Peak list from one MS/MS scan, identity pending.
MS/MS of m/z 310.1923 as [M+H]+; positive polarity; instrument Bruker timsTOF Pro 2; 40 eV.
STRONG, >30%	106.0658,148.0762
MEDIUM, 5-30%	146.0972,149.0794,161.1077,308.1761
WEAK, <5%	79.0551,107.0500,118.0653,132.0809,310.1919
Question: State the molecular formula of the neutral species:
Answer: C19H23N3O
Question: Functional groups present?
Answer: amide, tertiary amine, benzene ring, pyridine, piperidine
Question: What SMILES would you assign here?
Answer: C(C)(=O)Nc1cccc(CN2CCC(c3ccccn3)CC2)c1
